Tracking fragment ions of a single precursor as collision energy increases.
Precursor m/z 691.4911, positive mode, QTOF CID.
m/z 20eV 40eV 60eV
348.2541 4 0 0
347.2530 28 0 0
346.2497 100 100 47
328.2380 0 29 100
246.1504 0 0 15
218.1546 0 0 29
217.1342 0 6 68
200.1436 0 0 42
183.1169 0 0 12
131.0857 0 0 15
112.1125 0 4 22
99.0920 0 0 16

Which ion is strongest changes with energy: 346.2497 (C20H32N3O2+) at the low end, 328.2380 (C20H30N3O+) at the high end.
adduct: [2M+H]+
formula: C20H31N3O2
smiles: CN1CCN(Cc2ccc(C(=O)N(CC(C)(C)O)C3CC3)cc2)CC1
